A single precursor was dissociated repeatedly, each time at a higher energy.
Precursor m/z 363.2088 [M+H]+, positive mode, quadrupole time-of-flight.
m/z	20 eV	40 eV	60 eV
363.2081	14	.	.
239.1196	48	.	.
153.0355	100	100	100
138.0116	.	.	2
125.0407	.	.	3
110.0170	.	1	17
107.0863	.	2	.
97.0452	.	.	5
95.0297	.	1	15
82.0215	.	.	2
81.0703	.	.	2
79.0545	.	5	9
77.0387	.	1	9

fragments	239.1196 C12H16FN2O2+; 153.0355 C8H6FO2+; 110.0170 C6H3FO+; 95.0297 C6H4F+
formula	C20H27FN2O3
smiles	COc1ccc(C(=O)N2CCN(C(=O)CCC3CCCC3)CC2)c(F)c1
